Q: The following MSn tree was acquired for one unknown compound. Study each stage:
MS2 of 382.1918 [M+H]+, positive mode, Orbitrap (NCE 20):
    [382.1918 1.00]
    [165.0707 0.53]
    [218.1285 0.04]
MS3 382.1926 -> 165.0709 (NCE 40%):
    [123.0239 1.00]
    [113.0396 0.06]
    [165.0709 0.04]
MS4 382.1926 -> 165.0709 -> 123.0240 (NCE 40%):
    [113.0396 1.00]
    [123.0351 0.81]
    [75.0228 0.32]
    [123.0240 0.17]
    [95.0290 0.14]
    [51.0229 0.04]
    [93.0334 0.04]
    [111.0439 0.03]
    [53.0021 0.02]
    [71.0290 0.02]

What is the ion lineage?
C22H25FN3O2+ -(C12H15N3O)-> C10H10FO+ -(C3H6)-> C7H4FO+
Formula: C22H24FN3O2
Class: Organic oxygen compounds > Organooxygen compounds > Carbonyl compounds
Name: Benperidol
Smiles: O=C(CCCN1CCC(n2c(=O)[nH]c3ccccc32)CC1)c1ccc(F)cc1
